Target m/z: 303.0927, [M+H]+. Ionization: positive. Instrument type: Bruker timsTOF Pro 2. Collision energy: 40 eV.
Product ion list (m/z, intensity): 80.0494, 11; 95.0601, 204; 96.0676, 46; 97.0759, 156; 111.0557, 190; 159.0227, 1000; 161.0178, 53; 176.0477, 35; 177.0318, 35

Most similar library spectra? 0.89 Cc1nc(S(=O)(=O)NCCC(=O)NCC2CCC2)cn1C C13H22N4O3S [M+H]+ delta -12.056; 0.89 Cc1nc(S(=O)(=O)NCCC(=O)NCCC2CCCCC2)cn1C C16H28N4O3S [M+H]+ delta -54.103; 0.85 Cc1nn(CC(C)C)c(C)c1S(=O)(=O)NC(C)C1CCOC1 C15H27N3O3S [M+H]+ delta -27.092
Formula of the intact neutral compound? C11H15FN4O3S
Label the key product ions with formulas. 176.0477 C5H10N3O2S+, 161.0178 C5H6FN2OS+, 159.0227 C5H7N2O2S+, 111.0557 C5H7N2O+, 97.0759 C5H9N2+, 96.0676 C5H8N2+, 95.0601 C5H7N2+
Present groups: sulfonamide; pyrazole
Elucidated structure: Cc1c(S(=O)(=O)Nc2cc(C(C)(C)F)on2)cnn1C
Can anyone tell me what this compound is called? N-[5-(2-fluoropropan-2-yl)-1,2-oxazol-3-yl]-1,5-dimethyl-1H-pyrazole-4-sulfonamide
